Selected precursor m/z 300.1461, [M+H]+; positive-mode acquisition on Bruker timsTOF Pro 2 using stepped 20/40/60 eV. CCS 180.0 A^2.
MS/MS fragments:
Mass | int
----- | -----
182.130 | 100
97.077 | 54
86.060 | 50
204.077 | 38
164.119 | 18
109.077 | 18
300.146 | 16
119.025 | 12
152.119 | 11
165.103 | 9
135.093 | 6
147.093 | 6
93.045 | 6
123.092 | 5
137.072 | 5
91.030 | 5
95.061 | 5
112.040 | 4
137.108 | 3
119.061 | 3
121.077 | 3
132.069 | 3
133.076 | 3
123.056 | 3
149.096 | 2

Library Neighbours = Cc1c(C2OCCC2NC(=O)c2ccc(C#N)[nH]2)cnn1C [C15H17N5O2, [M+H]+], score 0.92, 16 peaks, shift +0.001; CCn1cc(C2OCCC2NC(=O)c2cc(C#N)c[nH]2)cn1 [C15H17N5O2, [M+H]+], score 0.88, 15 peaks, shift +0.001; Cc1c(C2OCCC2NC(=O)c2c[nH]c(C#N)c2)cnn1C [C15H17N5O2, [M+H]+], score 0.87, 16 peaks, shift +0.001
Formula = C15H17N5O2
Precursor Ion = C15H18N5O2+
Groups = amide; nitrile; pyrazole
Smiles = Cc1c(C2OCCC2NC(=O)c2cc(C#N)c[nH]2)cnn1C
